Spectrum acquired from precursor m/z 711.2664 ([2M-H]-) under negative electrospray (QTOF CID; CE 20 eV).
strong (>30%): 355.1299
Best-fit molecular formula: C19H20N2O5. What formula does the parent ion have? C38H39N4O10-.
